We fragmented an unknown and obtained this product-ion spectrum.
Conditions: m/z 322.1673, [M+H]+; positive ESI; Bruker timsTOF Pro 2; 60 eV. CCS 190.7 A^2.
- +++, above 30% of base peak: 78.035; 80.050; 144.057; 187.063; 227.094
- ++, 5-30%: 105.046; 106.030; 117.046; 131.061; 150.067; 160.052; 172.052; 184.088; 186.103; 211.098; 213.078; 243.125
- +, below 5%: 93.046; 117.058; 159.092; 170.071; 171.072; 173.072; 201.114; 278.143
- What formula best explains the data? C18H19N5O
- Assigned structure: CC(C)(C)c1cc(NC(=O)c2ccncc2)n(-c2ccccn2)n1
